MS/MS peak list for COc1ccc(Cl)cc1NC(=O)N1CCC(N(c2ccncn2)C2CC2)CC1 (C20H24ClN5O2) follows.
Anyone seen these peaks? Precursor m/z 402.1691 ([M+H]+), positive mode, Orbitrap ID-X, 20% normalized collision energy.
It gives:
strong (>30%): 245.1395 [C13H17N4O+] 402.1692 [C20H25ClN5O2+]
medium (5-30%): 84.0805 [C5H10N+] 136.0865 [C7H10N3+]
weak (<5%): 110.0598 [C6H8NO+] 219.1602 [C12H19N4+]
